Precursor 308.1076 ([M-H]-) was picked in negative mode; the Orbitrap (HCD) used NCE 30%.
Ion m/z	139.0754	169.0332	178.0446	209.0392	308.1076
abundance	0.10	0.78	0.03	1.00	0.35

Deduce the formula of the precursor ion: C14H18N3O3S-
Which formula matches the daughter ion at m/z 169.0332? C8H9O2S-
Lost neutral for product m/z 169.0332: C6H9N3O
Formula: C14H19N3O3S
Total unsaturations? 7
Key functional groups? aniline nitrogen, sulfonamide, benzene ring
Tentative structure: C(C)c1ccccc1S(=O)(=O)Nc1nnc(C(C)(C)C)o1
